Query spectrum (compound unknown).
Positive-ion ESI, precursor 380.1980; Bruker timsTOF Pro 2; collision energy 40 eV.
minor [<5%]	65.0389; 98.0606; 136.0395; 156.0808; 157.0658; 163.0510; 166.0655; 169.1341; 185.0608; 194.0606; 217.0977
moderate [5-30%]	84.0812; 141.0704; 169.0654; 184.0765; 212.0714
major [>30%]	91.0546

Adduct [M+H]+ -> M = 380.1980 - 1.0073 = 379.1907 Da
Candidates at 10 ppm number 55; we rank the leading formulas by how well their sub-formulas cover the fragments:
C22H25N3O3 +3.0 ppm, 100%
C16H26N7O2P +5.7 ppm, 97%
C15H25N9OS +1.2 ppm, 96%
C17H26ClN7O +5.2 ppm, 94%
C22H25N3O3 was retained as the molecular formula: +3.0 ppm, RDBE 12, best fragment agreement.
Going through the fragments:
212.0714 C13H10NO2+, loss of C9H16N2O
194.0606 C13H8NO+, loss of C9H18N2O2
184.0765 C12H10NO+, loss of C10H16N2O2
169.1341 C9H17N2O+, loss of C13H9NO2
169.0654 C12H9O+, loss of C10H17N3O2
166.0655 C12H8N+, loss of C10H18N2O3
91.0546 C7H7+, loss of C15H19N3O3; benzyl/tropylium
84.0812 C5H10N+, loss of C17H16N2O3; tetrahydropyridinium (piperidine type)
Substructures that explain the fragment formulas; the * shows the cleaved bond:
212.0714 *C(=O)c1ccnc(OCc2ccccc2)c1
184.0765 *c1ccnc(OCc2ccccc2)c1
169.1341 *N1CCCC(N2CCCC2=O)C1
91.0546 *Cc1ccccc1
Answer: C22H25N3O3, O=C(c1ccnc(OCc2ccccc2)c1)N1CCCC(N2CCCC2=O)C1
